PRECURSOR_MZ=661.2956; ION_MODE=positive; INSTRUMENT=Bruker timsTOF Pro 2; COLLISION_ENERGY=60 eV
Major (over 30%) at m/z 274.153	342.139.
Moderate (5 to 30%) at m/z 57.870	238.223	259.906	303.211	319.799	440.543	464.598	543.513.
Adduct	[2M+Na]+
Neutral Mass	319.1532
Formula	C16H21N3O4
Name	2-[4-(4,5-diethylfuran-2-amido)-1H-pyrazol-1-yl]-2-methylpropanoic acid
Smiles	O=C(Nc1cnn(C(C)(C)C(=O)O)c1)c1cc(CC)c(CC)o1
